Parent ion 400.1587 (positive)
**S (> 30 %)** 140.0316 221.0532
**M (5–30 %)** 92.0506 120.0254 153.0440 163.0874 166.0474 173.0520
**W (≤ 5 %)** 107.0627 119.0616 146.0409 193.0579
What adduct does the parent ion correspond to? [M+H]+. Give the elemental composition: C20H19F2N5O2. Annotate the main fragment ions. 221.0532 C11H7F2N2O+, 193.0579 C10H7F2N2+, 153.0440 C10H5N2+. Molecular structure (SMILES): Cc1cn(-c2c(F)cccc2F)nc1C(=O)Nc1ccc(N2CCOCC2)cn1. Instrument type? Bruker timsTOF Pro 2. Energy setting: 60 eV. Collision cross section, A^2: 201.3.
